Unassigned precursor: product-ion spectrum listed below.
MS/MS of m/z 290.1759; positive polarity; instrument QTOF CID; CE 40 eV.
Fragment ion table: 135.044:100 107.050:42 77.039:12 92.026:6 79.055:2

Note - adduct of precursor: [M+H]+
So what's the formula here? C17H23NO3
Top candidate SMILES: COc1cccc(C(=O)N2CCC(C3CCOC3)CC2)c1
